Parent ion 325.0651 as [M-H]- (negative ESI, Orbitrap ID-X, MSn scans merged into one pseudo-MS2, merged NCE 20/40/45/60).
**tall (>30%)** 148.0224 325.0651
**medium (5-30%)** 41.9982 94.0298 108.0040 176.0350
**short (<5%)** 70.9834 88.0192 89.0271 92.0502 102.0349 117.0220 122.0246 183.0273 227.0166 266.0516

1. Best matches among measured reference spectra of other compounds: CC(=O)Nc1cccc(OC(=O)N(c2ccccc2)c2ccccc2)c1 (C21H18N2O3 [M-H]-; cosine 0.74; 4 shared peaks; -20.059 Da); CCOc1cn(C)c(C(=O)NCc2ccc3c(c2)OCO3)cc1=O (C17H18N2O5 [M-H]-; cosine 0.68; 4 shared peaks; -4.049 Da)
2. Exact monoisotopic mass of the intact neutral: 326.0725
3. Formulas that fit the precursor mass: C17H14N2O3S (-0.4 ppm), C25H10O (-2.4 ppm), C17H12ClFN4 (-3.3 ppm); 44 CHNOPSFCl formulas within 5 ppm
4. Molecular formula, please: C17H14N2O3S
5. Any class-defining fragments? 41.9982 = cyanate
6. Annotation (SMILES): Cc1nc2ccc(C(=O)Nc3ccc(C(=O)OC)cc3)cc2s1
